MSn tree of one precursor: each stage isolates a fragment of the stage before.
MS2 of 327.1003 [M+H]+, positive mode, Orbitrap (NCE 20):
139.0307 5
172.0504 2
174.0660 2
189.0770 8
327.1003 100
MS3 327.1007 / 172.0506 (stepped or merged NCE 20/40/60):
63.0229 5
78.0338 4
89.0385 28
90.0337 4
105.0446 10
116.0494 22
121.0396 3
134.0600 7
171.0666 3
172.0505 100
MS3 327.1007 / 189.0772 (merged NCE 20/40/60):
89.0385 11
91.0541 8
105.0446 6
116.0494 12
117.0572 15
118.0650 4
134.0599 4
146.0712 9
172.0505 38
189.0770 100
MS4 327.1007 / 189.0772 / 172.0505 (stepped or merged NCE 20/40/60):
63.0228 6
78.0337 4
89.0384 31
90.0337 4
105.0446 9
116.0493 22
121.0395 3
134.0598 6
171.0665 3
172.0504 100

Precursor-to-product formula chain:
C17H16ClN4O+, minus C8H10ClN gives C9H6N3O+
C17H16ClN4O+, minus C8H7Cl gives C9H9N4O+, minus H3N gives C9H6N3O+
Give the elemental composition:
C17H15ClN4O
Molecular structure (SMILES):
CC(NC(=O)c1cn[nH]c1-c1cccnc1)c1ccc(Cl)cc1
